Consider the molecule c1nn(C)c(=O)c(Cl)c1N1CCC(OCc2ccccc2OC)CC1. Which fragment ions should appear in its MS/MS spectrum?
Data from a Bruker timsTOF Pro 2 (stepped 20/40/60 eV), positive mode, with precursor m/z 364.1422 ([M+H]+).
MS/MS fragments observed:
ProductMz,Abundance
91.0549,0.44
93.0706,0.09
121.0654,0.60
158.0246,0.03
164.0823,0.07
172.0277,0.28
186.0435,0.04
198.0436,0.04
208.1089,0.02
226.0746,0.09
242.0696,0.22
244.0828,0.02
364.1434,1.00
CCS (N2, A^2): 176.8
